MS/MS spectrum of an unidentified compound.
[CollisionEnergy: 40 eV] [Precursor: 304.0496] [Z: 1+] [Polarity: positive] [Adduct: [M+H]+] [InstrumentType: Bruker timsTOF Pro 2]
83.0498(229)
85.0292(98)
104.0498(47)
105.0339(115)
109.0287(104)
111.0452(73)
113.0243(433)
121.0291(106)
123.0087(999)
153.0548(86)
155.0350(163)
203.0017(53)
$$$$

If [M+H]+ is correct, the neutral compound is 304.0496 - 1.0073 = 303.0423 Da.
Of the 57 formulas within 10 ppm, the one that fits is C11H13NO7S (+3.5 ppm, RDBE 6).
Fragment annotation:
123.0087 C6H3O3+, loss of C5H11NO4S
121.0291 C7H5O2+, loss of C4H9NO5S
109.0287 C6H5O2+, loss of C5H9NO5S
105.0339 C7H5O+, loss of C4H9NO6S
83.0498 C5H7O+, loss of C6H7NO6S
Fragmentation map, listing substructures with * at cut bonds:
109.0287 *C(=O)c1cc(*)oc1C
83.0498 *c1cc(*)c(C)o1
Everything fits COC(=O)c1cc(S(=O)(=O)N2CC(C(=O)O)C2)oc1C, a C11H13NO7S molecule.
